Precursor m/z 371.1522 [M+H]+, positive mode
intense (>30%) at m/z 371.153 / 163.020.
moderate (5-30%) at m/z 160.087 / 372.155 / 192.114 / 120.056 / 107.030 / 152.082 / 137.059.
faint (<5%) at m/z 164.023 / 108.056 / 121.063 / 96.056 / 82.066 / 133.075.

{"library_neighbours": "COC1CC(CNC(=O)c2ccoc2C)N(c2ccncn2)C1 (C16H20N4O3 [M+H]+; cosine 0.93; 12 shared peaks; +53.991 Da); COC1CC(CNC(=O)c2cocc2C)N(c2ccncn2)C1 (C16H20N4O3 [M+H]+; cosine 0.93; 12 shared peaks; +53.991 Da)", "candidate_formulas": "C13H24ClF5N2O2 (+0.7 ppm), C19H19FN4O3 (+2.2 ppm), C19H22N4O2S (-3.8 ppm); 87 CHNOPSFCl formulas within 10 ppm", "formula": "C19H19FN4O3", "groups": "amide, methoxy, benzene ring, pyrrolidine, furan, pyrimidine, aryl fluoride", "smiles": "COC1CC(CNC(=O)c2coc3cc(F)ccc23)N(c2ccncn2)C1", "instrument": "Bruker timsTOF Pro 2", "collision_energy": "stepped 20/40/60 eV", "ccs": "191.4"}
